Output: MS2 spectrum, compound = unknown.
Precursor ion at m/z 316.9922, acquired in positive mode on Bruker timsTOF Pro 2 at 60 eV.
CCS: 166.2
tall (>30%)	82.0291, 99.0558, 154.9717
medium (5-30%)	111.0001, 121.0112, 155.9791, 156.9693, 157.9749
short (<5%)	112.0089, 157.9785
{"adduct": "[M+H]+", "formula": "C12H10Cl2N2O2S", "smiles": "Cc1cc(NC(=O)CSc2c(Cl)cccc2Cl)on1", "name": "2-[(2,6-dichlorophenyl)sulfanyl]-N-(3-methyl-1,2-oxazol-5-yl)acetamide"}
